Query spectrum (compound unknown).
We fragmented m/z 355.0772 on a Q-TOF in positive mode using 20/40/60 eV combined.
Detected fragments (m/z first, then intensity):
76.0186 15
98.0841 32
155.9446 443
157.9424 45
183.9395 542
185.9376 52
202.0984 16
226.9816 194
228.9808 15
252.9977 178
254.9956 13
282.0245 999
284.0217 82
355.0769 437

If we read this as [M+H]+, the neutral should be 355.0772 - 1.0073 = 354.0699 Da.
Elemental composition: C14H19BrN4O2, +2.2 ppm, RDBE 7.
Assigned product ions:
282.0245 C11H13BrN3O+, loss of C3H7NO
252.9977 C10H10BrN2O+, loss of C4H10N2O
226.9816 C8H8BrN2O+, loss of C6H12N2O
183.9395 C6H3BrNO+, loss of C8H17N3O
155.9446 C5H3BrN+, loss of C9H17N3O2
98.0841 C5H10N2+, loss of C9H10BrN2O2
Pieces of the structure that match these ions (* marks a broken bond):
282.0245 *CN1CCN(C(=O)c2cncc(Br)c2)CC1
252.9977 *CCN(CC*)C(=O)c1cncc(Br)c1
183.9395 *C(=O)c1cncc(Br)c1
155.9446 *c1cncc(Br)c1
Conclusion: 2-[4-(5-bromopyridine-3-carbonyl)piperazin-1-yl]-N,N-dimethylacetamide, C14H19BrN4O2, CN(C)C(=O)CN1CCN(C(=O)c2cncc(Br)c2)CC1.
